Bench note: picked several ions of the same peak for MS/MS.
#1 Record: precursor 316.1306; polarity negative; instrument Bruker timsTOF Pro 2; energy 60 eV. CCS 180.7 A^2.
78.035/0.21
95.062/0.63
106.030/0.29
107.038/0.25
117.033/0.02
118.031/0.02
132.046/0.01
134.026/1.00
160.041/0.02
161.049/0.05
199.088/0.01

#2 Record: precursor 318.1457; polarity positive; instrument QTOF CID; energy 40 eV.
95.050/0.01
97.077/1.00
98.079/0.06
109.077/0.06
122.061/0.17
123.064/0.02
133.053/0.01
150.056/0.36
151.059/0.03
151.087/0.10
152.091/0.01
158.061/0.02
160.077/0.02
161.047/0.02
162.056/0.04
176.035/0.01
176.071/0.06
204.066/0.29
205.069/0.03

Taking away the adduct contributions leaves 317.1379 from 316.1306 as [M-H]-; 317.1384 from 318.1457 as [M+H]+.
What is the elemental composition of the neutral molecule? C16H19N3O4
Can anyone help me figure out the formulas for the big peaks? from the [M-H]- precursor, 134.026 C7H4NO2-; 107.038 C6H5NO-; 106.030 C6H4NO-; 95.062 C5H7N2-; 78.035 C5H4N-
Suggested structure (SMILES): COc1ccc(NC(=O)CCn2nc(C)cc2C)c(C(=O)O)c1
